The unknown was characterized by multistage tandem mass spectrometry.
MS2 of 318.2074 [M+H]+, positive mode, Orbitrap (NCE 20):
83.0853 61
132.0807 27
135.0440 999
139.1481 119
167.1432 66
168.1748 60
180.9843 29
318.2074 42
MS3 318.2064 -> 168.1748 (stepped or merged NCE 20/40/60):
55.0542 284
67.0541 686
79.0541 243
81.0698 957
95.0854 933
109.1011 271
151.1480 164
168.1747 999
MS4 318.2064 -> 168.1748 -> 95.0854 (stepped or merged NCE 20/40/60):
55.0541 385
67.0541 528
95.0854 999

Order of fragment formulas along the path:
C19H28NO3+ -(C8H6O3)-> C11H22N+ -(C4H11N)-> C7H11+
- Write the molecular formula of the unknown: C19H27NO3
- Structure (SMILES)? CCCCC1CCC(C(=O)NCc2ccc3c(c2)OCO3)CC1
- Compound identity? N-(1,3-benzodioxol-5-ylmethyl)-4-butylcyclohexanecarboxamide
